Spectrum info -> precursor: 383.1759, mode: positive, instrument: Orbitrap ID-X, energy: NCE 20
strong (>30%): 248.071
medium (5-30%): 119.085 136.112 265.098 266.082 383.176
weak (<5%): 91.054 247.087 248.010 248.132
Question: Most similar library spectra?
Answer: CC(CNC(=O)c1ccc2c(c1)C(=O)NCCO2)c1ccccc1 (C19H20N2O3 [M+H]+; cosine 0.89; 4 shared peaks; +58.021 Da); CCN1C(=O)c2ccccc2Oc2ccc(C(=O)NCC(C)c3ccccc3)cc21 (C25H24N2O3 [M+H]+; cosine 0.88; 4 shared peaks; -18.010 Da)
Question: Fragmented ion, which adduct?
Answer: [M+H]+
Question: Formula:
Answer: C25H22N2O2
Question: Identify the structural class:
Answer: Organoheterocyclic compounds / Quinolines and derivatives
Question: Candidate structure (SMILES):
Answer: c1ccccc1C(CC)NC(=O)c1c(O)c(-c2ccccc2)nc2ccccc12
